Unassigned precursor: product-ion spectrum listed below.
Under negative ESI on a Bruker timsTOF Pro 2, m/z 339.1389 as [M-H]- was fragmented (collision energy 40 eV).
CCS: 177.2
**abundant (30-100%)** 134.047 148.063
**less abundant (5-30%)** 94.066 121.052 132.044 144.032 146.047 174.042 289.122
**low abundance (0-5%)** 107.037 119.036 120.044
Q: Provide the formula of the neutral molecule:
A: C14H18F2N6O2
Q: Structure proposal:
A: Nc1ncnc2c1ncn2CC(=O)NC(CCO)C1CC(F)(F)C1
